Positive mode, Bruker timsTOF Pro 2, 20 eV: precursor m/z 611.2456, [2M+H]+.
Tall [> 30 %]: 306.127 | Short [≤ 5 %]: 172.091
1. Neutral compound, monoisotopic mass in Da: 305.1198
2. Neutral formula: C15H19N3O2S
3. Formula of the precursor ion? C30H39N6O4S2+
4. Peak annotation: 306.127 C15H20N3O2S+
5. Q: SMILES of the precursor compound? CC(C)(C)c1nnc(CNC(=O)Cc2cccc(O)c2)s1
